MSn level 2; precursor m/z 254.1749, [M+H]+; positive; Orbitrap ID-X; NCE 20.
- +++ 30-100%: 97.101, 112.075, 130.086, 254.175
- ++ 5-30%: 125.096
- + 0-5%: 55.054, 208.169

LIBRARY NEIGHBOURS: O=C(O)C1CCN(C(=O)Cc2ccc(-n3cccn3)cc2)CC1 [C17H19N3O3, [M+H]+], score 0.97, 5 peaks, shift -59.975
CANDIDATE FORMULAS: C12H25F2NS (+0.2 ppm), C14H23NO3 (-0.7 ppm), C9H24ClN5O (+2.7 ppm), C7H23N7OS (-3.4 ppm); 5 CHNOPSFCl formulas within 5 ppm
FORMULA: C14H23NO3
PRECURSOR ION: C14H24NO3+
FRAGMENTS: 208.169 C13H22NO+; 130.086 C6H12NO2+; 125.096 C8H13O+; 112.075 C6H10NO+; 97.101 C7H13+; 55.054 C4H7+
SMILES: O=C(O)C1CCC(NC(=O)C2CCCCCC2)C1
